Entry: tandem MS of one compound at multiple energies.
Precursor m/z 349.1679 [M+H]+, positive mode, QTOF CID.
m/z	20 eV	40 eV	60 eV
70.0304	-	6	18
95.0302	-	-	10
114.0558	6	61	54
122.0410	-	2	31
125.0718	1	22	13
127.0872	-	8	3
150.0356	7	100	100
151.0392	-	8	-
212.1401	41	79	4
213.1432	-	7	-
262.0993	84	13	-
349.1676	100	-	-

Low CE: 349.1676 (C17H22FN4O3+) most intense. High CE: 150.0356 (C8H5FNO+) most intense.
What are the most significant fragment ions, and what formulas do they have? 262.0993 C13H13FN3O2+, 150.0356 C8H5FNO+, 122.0410 C7H5FN+, 114.0558 C5H8NO2+, 70.0304 C3H4NO+
Which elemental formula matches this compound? C17H21FN4O3
Report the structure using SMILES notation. O=C(N1CCOCC1)N1CCN(Cc2nc3ccc(F)cc3o2)CC1
